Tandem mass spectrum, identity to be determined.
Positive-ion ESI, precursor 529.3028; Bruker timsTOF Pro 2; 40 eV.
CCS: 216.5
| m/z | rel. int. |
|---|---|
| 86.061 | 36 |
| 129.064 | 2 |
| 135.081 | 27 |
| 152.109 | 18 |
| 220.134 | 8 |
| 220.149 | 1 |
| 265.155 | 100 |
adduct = [2M+H]+
formula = C14H20N2O3
smiles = CCOc1cccc(CNC(=O)C2CC(O)CN2)c1
